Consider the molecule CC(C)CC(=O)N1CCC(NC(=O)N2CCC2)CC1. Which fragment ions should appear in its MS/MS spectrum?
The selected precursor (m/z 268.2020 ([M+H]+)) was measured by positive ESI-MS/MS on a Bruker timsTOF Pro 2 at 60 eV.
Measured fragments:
84.081 100; 127.087 23; 82.065 10; 84.045 3; 139.089 3; 99.055 2; 80.050 2; 125.072 2
